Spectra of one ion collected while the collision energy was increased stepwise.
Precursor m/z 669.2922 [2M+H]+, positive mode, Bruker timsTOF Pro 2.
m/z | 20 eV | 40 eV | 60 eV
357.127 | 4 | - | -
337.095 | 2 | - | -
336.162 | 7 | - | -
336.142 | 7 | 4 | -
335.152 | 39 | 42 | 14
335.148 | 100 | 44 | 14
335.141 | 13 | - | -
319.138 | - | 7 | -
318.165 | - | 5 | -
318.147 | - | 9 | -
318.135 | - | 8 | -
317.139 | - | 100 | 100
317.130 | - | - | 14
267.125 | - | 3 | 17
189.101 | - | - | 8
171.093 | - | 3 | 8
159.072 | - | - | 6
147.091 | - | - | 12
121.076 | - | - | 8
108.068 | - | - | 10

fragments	335.152 C19H19N4O2+, 317.139 C19H17N4O+, 267.125 C15H15N4O+, 147.091 C9H11N2+, 108.068 C6H8N2+
formula	C19H18N4O2
name	4-methyl-5-[(4-oxo-3,4-dihydroquinazolin-2-yl)methyl]-2,3,4,5-tetrahydro-1H-1,5-benzodiazepin-2-one
smiles	CC1CC(=O)Nc2ccccc2N1Cc1nc2ccccc2c(=O)[nH]1
